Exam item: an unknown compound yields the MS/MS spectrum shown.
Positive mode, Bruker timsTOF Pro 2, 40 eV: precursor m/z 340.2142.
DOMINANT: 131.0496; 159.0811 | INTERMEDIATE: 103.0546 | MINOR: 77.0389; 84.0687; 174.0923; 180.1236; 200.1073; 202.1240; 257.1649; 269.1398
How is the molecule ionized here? [M+H]+. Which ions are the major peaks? 257.1649 C16H21N2O+, 174.0923 C11H12NO+, 159.0811 C11H11O+, 131.0496 C9H7O+, 103.0546 C8H7+. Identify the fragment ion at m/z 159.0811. C11H11O+. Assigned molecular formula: C19H25N5O. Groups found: amide; tertiary amine; benzene ring; piperazine. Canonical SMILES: C1CCC1c1ccc(C(=O)N2CCN(Cc3n[nH]c(C)n3)CC2)cc1. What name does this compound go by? 1-(4-cyclobutylbenzoyl)-4-[(5-methyl-1H-1,2,4-triazol-3-yl)methyl]piperazine.
